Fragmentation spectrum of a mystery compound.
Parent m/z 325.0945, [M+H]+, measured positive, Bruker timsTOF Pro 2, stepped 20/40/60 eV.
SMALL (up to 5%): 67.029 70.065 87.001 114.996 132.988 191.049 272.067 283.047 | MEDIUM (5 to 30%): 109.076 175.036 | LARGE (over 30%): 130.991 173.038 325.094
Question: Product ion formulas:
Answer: 283.047 C8H10F3N4O2S+, 173.038 C6H9N2O2S+, 130.991 C3H3N2O2S+, 109.076 C6H9N2+, 87.001 C2H3N2S+
Question: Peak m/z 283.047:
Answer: C8H10F3N4O2S+
Question: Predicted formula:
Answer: C11H15F3N4O2S
Question: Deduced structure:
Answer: CC(C)n1cnc(S(=O)(=O)N(CCC#N)CC(F)(F)F)c1
